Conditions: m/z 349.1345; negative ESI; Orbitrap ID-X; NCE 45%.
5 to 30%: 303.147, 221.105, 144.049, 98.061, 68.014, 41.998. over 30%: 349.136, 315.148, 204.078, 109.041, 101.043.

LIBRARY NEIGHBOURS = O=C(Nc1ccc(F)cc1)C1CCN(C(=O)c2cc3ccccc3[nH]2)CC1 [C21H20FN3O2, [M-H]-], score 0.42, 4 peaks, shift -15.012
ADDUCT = [M-H]-
CANDIDATE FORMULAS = C16H19F5N2O (+0.1 ppm), C11H25F3N4OS2 (-1.2 ppm), C16H22N4O3S (+1.5 ppm), C9H16F6N8 (+4.5 ppm), C14H24F5O2P (-4.7 ppm); 33 CHNOPSFCl formulas within 5 ppm
FORMULA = C16H22N4O3S
FRAGMENTS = 315.148 C16H19N4O3-; 221.105 C10H13N4O2-; 204.078 C10H10N3O2-; 109.041 C5H5N2O-; 101.043 C5H9S-
NEUTRAL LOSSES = H2S (hydrogen sulfide) to 315.148
DIAGNOSTIC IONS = 41.998 = cyanate
GROUPS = amide, thioether, pyrrolidine, pyrimidine
SMILES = c1(C(=O)N2CCC(NC(=O)C3CCCSC3)C2)cc(=O)[nH]c(C)n1
